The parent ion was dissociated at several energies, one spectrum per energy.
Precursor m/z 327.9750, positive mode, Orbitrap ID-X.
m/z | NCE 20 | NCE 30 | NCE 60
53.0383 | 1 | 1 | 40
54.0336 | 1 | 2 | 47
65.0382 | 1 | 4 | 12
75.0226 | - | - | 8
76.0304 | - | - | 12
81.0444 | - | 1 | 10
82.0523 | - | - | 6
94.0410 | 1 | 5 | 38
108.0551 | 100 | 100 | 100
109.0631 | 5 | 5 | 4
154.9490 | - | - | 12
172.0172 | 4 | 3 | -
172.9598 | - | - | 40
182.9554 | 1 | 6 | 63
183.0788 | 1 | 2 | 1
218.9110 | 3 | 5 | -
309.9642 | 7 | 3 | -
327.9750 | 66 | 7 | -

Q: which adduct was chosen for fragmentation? [M+H]+. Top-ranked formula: C11H10BrN3O2S. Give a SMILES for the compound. c1(Br)ccccc1S(=O)(=O)NCc1cccnn1.
